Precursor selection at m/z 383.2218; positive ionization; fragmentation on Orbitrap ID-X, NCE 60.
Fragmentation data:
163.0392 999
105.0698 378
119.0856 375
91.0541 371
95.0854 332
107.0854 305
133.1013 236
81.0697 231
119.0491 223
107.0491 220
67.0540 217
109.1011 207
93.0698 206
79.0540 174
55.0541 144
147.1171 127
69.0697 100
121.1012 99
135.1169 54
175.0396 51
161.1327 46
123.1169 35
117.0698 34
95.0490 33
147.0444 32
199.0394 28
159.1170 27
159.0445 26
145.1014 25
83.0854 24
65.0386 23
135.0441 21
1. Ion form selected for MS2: [M+H]+
2. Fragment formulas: 163.0392 C9H7O3+; 119.0856 C9H11+; 105.0698 C8H9+
3. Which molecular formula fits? C24H30O4
4. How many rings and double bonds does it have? 10
5. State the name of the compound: Gummosin
6. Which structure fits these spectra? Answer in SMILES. c1cc2ccc(OCC3C(=C)CCC4C(C)(C)C(O)CCC34C)cc2oc1=O
